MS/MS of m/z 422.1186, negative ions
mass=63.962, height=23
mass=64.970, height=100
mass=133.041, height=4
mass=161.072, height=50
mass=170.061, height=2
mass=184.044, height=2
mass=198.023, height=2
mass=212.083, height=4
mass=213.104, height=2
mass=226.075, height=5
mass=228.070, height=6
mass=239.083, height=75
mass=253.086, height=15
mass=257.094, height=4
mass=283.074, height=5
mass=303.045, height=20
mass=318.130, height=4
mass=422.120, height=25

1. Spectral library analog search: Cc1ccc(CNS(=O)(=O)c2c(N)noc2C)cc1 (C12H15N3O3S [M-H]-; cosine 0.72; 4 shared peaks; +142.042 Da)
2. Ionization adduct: [M-H]-
3. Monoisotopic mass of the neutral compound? 423.1253
4. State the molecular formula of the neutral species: C22H21N3O4S
5. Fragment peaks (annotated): 239.083 C14H11N2O2-, 64.970 HO2S-, 63.962 O2S-
6. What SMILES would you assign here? CCN1C(=O)c2cc(S(=O)(=O)NCc3cccc(C)c3)ccc2Oc2cccnc21
7. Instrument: Orbitrap ID-X
8. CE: NCE 45
